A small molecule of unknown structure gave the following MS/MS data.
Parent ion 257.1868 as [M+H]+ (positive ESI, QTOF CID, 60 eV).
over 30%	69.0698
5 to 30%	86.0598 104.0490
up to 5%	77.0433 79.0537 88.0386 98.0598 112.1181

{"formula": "C13H24N2O3", "smiles": "CC1(C)CCCCC1CC(=O)NCCOC(N)=O"}
